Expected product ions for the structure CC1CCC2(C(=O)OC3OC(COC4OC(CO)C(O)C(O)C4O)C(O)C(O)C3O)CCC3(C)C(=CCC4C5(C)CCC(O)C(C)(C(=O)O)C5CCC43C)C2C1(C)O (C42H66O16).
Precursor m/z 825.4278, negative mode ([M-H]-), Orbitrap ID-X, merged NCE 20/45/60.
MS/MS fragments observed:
59.0135 8 C2H3O2-
60.9927 4
71.0135 7 C3H3O2-
71.0498 6 C4H7O-
73.0292 3 C3H5O2-
89.0241 6 C3H5O3-
101.0240 8 C4H5O3-
113.0240 4 C5H5O3-
119.0345 3 C4H7O4-
161.0447 3 C6H9O5-
221.0653 3 C8H13O7-
393.3151 3 C28H41O-
421.3102 4 C29H41O2-
437.3062 5 C29H41O3-
439.3202 14 C29H43O3-
441.2997 5 C28H41O4-
457.3306 13 C29H45O4-
483.3104 48 C30H43O5-
501.3205 100 C30H45O6-
825.4244 7 C42H65O16-
